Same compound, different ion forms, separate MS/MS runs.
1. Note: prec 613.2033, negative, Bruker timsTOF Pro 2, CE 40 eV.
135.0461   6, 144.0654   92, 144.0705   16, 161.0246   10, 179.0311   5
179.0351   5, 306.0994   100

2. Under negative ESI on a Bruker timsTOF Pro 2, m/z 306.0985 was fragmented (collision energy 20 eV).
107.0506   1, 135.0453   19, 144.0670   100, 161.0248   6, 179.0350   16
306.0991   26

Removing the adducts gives 307.1053 from 613.2033 as [2M-H]-; 307.1058 from 306.0985 as [M-H]-.
Formula: C15H17NO6
Fragments: from the [2M-H]- precursor, 306.0994 C15H16NO6-; 161.0246 C9H5O3-; 144.0654 C6H10NO3-; 135.0461 C8H7O2-
Smiles: O=C(O)CC1CN(C(=O)Cc2ccc3c(c2)OCO3)CCO1
